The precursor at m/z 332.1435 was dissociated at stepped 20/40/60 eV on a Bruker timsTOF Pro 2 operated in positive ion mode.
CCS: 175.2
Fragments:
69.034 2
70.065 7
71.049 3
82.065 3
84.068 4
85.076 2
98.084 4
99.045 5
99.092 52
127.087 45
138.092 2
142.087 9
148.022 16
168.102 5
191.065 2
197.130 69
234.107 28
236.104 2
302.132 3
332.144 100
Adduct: [M+H]+
Formula: C17H21N3O2S
Smiles: O=C(C1CCOC1)N1CCN(Cc2nc3ccccc3s2)CC1
